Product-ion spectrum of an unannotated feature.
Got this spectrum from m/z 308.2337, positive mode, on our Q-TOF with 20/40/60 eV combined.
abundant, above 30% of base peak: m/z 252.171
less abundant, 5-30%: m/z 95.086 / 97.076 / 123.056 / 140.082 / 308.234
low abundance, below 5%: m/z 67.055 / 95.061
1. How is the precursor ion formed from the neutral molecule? [M+H]+
2. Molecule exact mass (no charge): 307.2260
3. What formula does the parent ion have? C17H30N3O2+
4. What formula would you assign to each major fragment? 252.171 C13H22N3O2+, 140.082 C6H10N3O+, 123.056 C6H7N2O+, 97.076 C5H9N2+, 95.086 C7H11+
5. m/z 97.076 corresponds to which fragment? C5H9N2+
6. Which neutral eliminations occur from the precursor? C4H8 (butene) to 252.171
7. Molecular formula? C17H29N3O2
8. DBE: 5
9. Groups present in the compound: amide; alcohol; pyrazole
10. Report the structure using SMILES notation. Cc1nn(C(C)(C)C)c(C)c1C(=O)NC1CCC(CO)CC1
